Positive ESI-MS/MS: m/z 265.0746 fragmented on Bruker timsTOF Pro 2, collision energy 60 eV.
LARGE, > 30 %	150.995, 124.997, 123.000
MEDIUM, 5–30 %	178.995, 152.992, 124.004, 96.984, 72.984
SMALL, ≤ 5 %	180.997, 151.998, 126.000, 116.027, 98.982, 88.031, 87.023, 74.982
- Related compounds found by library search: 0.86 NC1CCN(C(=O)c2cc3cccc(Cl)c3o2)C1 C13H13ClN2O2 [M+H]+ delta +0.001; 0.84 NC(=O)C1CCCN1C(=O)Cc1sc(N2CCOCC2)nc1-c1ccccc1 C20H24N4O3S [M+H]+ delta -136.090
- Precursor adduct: [M+H]+
- Chemical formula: C13H13ClN2O2
- Formula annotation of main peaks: 150.995 C8H4ClO+; 123.000 C7H4Cl+
- Connectivity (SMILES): NC1CCN(C(=O)c2ccc(Cl)c3occc23)C1
